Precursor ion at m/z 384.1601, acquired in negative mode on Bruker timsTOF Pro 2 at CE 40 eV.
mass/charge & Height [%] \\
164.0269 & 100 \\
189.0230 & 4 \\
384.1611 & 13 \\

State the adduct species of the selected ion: [M-H]-
Neutral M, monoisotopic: 385.1669
Formula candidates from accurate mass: C17H24F5NO3 (-0.7 ppm), C20H24ClN5O (+1.1 ppm), C20H32ClNS2 (+2.4 ppm), C15H24ClF4N5 (+4.5 ppm), C12H25F2N7O3S (-8.8 ppm); 83 CHNOPSFCl formulas within 10 ppm
Elemental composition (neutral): C20H24ClN5O
Ring/double-bond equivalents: 11
Which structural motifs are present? amide; benzene ring; indole; piperidine; pyrazole; aryl chloride
What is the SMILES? [nH]1c(C)c(C(=O)NC2CCCN(c3cc(C)nn3C)C2)c2cc(Cl)ccc12
